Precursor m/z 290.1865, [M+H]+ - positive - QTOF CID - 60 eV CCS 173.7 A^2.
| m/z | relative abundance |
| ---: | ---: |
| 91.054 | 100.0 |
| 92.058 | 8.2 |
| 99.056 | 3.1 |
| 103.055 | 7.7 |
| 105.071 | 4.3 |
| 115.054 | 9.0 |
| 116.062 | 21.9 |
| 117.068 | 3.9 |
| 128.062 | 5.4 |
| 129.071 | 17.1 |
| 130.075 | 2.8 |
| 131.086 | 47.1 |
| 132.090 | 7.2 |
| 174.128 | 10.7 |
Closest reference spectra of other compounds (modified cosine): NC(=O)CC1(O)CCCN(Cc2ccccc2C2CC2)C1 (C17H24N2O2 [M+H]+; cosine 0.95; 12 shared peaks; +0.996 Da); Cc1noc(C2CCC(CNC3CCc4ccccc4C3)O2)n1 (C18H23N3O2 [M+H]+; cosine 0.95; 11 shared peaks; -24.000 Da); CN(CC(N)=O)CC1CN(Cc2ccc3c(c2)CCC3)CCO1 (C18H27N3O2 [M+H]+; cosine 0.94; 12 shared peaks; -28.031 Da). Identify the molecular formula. C16H23N3O2. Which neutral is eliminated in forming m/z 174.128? C4H8N2O2. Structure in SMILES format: CCNC(=O)NC(=O)C(C)N1CCC(c2ccccc2)C1.
